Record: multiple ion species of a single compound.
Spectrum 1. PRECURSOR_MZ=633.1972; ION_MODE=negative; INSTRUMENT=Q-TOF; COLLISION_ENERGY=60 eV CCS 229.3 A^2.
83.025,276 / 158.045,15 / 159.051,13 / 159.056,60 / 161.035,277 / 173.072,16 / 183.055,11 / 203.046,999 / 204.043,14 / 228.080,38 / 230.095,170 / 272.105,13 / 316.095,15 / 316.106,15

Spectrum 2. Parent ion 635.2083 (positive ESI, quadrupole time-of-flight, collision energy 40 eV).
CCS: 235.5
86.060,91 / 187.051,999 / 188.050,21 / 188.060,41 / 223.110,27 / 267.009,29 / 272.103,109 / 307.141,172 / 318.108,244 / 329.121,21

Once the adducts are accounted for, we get 317.1022 from 633.1972 as [2M-H]-; 317.1005 from 635.2083 as [2M+H]+.
Q: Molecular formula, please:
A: C15H15N3O5
Q: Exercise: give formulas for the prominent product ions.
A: from the [2M-H]- precursor, 230.095 C12H12N3O2-, 159.056 C9H7N2O-, 83.025 C3H3N2O-
Q: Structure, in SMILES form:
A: Cc1nc(-c2cccc(C(=O)N3CCOCC3C(=O)O)c2)no1
Q: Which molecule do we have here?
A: 4-[3-(5-methyl-1,2,4-oxadiazol-3-yl)benzoyl]morpholine-3-carboxylic acid
